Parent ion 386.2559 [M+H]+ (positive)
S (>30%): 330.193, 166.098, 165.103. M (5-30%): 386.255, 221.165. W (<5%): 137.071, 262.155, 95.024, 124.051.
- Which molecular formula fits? C21H31N5O2
- Write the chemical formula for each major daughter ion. 330.193 C17H24N5O2+, 221.165 C13H21N2O+, 166.098 C8H12N3O+, 165.103 C9H13N2O+, 137.071 C7H9N2O+
- Rings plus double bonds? 9
- Connectivity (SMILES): CCCn1nccc1C(=O)N1CC2(CCOCC2)C1c1cnn(C(C)(C)C)c1
- Instrument: Bruker timsTOF Pro 2
- CE: 20 eV
- CCS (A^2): 203.8
